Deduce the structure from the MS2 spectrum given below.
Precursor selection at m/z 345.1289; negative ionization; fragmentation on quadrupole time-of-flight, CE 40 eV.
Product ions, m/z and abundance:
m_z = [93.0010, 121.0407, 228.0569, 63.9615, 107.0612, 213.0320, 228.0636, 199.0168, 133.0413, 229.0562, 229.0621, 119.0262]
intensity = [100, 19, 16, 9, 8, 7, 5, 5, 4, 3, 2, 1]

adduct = [M-H]-
formula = C18H22N2O3S
rdbe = 9
smiles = CCS(=O)(=O)Nc1ccc(NC2CCc3ccccc32)cc1OC
